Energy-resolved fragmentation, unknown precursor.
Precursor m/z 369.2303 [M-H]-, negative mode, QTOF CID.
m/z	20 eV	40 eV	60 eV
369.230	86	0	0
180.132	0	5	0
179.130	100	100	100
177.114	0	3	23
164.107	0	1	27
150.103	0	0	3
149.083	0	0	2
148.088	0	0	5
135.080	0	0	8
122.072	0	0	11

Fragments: 179.130 C9H15N4-, 177.114 C9H13N4-, 164.107 C10H14NO-, 122.072 C6H8N3-
Formula: C21H30N4O2
Smiles: CCc1nc(C2CCN(C(=O)Cc3ccc(OCC(C)C)cc3)CC2)n[nH]1
Name: 1-[4-(5-ethyl-1H-1,2,4-triazol-3-yl)piperidin-1-yl]-2-[4-(2-methylpropoxy)phenyl]ethan-1-one
